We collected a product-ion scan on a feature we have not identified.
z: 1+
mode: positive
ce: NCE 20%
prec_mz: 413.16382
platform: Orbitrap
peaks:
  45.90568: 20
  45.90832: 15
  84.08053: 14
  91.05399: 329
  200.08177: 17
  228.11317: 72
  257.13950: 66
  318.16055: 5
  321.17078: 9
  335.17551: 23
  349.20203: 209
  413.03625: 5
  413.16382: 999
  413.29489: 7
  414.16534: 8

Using [M+H]+, the arithmetic 413.16382 - 1.0073 gives 412.1565 Da for M.
80 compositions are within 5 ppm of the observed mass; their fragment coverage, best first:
C21H24N4O3S -0.9 ppm, 95%
C17H28F3N2O2PS +1.0 ppm, 95%
C15H25N8O2PS +1.6 ppm, 95%
Coverage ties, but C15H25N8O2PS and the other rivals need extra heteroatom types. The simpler C21H24N4O3S is right (-0.9 ppm; RDBE 12).
Fragment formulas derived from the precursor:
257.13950 C14H17N4O+, loss of C7H8O2S
228.11317 C13H14N3O+, loss of C8H11NO2S
91.05399 C7H7+, loss of C14H18N4O3S; benzyl/tropylium
Likely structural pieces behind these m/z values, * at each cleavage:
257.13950 *N(C)C1CCN(c2nc3ccccc3c(=O)n2C)C1
228.11317 *C1CCN(c2nc3ccccc3c(=O)n2C)C1
91.05399 *Cc1ccccc1
Confirmed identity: N-methyl-N-[1-(3-methyl-4-oxo-3,4-dihydroquinazolin-2-yl)pyrrolidin-3-yl]-1-phenylmethanesulfonamide, C21H24N4O3S, c1(=O)c2ccccc2nc(N2CCC(N(C)S(=O)(=O)Cc3ccccc3)C2)n1C
